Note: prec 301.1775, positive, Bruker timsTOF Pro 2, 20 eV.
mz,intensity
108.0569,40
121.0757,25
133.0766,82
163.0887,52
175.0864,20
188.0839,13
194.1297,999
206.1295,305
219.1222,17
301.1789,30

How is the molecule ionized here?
[M+H]+
State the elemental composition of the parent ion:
C15H21N6O+
m/z 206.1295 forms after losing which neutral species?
C4H5N3
Elemental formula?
C15H20N6O
Propose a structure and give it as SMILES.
n1(C)cc(C2C(CNc3cnccn3)CCC(=O)N2C)cn1
Identified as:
(5R,6S)-1-methyl-6-(1-methyl-1H-pyrazol-4-yl)-5-{[(pyrazin-2-yl)amino]methyl}piperidin-2-one
